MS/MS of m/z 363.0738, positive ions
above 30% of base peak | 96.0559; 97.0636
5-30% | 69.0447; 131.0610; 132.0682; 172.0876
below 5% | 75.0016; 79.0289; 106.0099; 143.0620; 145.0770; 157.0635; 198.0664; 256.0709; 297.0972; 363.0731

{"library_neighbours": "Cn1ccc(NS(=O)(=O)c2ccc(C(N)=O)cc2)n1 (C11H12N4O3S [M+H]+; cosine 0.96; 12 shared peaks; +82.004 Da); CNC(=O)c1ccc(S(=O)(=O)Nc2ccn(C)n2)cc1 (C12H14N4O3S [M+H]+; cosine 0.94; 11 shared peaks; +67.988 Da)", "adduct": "[M+H]+", "formula": "C13H13F3N4O3S", "fragments": "96.0559 C4H6N3+; 69.0447 C3H5N2+", "smiles": "C(=O)(NCC(F)(F)F)c1ccc(S(=O)(=O)Nc2ccn(C)n2)cc1", "instrument": "Bruker timsTOF Pro 2", "collision_energy": "40 eV", "ccs": "186.8"}
